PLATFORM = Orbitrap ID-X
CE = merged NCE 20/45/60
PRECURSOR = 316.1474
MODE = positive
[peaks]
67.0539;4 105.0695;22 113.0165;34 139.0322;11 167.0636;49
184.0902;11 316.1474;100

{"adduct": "[M+H]+", "neutral_mass": "315.1405", "formula": "C17H21N3OS", "fragments": "184.0902 C8H14N3S+, 167.0636 C8H11N2S+, 139.0322 C6H7N2S+, 113.0165 C4H5N2S+, 105.0695 C8H9+, 67.0539 C5H7+", "smiles": "Cc1cccc(CC(=O)NCC2CCCN2c2nccs2)c1"}
